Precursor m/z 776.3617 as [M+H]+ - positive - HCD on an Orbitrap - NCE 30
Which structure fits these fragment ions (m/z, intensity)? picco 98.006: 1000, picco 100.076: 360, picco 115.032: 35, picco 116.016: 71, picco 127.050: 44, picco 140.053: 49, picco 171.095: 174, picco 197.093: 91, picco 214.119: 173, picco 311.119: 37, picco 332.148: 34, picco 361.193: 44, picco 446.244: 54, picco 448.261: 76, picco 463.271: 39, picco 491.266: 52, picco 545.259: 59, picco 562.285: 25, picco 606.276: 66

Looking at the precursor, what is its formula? C40H54N7O5S2+
Note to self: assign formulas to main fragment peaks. 171.095 C8H15N2S+, 100.076 C5H10NO+, 98.006 C4H4NS+
Telltale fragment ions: 100.076 = methylene-morpholinium
Molecular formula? C40H53N7O5S2
Chemical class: Organic acids and derivatives > Carboxylic acids and derivatives > Amino acids, peptides, and analogues
Proposed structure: CC(C)c1nc(CN(C)C(=O)NC(CCN2CCOCC2)C(=O)NC(CCC(Cc2ccccc2)NC(=O)OCc2cncs2)Cc2ccccc2)cs1
Give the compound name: Cobicistat
